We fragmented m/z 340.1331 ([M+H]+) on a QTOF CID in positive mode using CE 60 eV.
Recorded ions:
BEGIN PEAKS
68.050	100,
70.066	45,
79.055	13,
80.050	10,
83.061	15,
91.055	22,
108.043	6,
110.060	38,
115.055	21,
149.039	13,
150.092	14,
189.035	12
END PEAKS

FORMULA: C15H21N3O4S
NAME: N-[(3,5-dimethyl-1,2-oxazol-4-yl)methyl]-2-(5-methylfuran-2-yl)pyrrolidine-1-sulfonamide
SMILES: n1oc(C)c(CNS(=O)(=O)N2CCCC2c2ccc(C)o2)c1C
